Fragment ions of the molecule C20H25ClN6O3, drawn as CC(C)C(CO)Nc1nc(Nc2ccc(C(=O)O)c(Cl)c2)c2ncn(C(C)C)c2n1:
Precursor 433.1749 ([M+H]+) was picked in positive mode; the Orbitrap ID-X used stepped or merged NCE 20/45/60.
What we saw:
305.0548		100,
433.1752		68,
261.0648		26,
288.0282		19,
287.0442		16,
244.0385		15,
347.1017		15,
317.0548		10,
134.0460		9,
69.0698		9,
109.0507		8,
373.1172		5
